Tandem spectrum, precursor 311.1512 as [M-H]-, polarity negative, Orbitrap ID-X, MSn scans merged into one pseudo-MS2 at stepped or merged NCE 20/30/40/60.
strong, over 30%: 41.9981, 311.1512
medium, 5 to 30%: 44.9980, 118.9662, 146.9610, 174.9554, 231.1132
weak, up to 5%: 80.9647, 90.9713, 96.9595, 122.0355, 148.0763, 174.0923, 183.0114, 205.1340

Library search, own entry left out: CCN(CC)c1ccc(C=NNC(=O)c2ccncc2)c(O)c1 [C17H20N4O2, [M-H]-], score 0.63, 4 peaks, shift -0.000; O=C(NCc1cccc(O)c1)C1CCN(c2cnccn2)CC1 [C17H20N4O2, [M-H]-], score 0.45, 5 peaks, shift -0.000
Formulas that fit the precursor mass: C17H20N4O2 (-0.5 ppm), C17H28OS2 (+1.0 ppm), C14H24ClF3N2 (+1.5 ppm); 17 CHNOPSFCl formulas within 5 ppm
Provide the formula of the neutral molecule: C17H20N4O2
Major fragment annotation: 231.1132 C13H15N2O2-, 122.0355 C5H4N3O-, 41.9981 CNO-
Identify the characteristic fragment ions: 41.9981 = cyanate
Substructures: amide; benzene ring
Structure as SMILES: Cc1ccc(C(=O)NCCCNC(=O)c2cnccn2)cc1C
